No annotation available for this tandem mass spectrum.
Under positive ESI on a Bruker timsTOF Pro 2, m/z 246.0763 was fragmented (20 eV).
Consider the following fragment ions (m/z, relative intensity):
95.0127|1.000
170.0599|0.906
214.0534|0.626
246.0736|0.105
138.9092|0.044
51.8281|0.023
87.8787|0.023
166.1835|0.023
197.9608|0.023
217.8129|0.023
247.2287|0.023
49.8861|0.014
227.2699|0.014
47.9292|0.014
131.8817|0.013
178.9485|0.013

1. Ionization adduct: [M+H]+
2. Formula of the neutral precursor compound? C13H11NO4
3. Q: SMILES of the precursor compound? COC(=O)c1ccc(NC(=O)c2ccoc2)cc1
4. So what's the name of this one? methyl 4-(furan-3-amido)benzoate
